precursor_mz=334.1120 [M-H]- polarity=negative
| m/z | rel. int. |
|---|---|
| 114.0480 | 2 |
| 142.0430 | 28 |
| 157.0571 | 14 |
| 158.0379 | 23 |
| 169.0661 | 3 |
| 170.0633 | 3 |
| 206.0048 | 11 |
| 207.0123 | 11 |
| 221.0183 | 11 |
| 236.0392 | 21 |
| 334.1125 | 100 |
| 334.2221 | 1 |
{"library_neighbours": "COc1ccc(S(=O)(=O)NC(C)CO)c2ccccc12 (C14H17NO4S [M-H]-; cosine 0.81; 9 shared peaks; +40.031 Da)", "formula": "C17H21NO4S", "fragments": "236.0392 C11H10NO3S-; 207.0123 C10H7O3S-; 142.0430 C10H6O-", "rdbe": "8", "smiles": "COc1ccc(S(=O)(=O)NC2CCCCC2O)c2ccccc12", "name": "N-[(1S,2S)-2-hydroxycyclohexyl]-4-methoxynaphthalene-1-sulfonamide", "instrument": "Bruker timsTOF Pro 2", "collision_energy": "stepped 20/40/60 eV", "ccs": "178.9"}
